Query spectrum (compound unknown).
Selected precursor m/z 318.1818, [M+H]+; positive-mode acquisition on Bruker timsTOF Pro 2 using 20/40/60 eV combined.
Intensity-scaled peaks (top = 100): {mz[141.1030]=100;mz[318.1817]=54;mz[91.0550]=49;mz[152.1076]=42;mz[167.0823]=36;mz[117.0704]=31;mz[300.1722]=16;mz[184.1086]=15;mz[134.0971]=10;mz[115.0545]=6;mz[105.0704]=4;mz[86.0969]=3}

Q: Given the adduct [M+H]+, what is the neutral mass? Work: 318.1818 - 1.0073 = 317.1745 Da.
With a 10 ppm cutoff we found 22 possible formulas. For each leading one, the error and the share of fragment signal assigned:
C14H24FN3O4 -1.8 ppm, 83%
C17H23N3O3 +1.8 ppm, 100%
C11H24N7O2P +5.1 ppm, 93%
C10H20FN9O2 +6.7 ppm, 93%
The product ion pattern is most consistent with C17H23N3O3 (mass error +1.8 ppm, RDBE 8).
Product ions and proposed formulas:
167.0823 C8H11N2O2+, loss of C9H13NO
152.1076 C9H14NO+, loss of C8H10N2O2
141.1030 C7H13N2O+, loss of C10H11NO2
117.0704 C9H9+, loss of C8H15N3O3
91.0550 C7H7+, loss of C10H17N3O3; benzyl/tropylium
Here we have 3-(5-tert-butyl-1,2-oxazol-3-yl)-1-(1-hydroxy-3-phenylpropan-2-yl)urea, C17H23N3O3, whose SMILES is CC(C)(C)c1cc(NC(=O)NC(CO)Cc2ccccc2)no1.
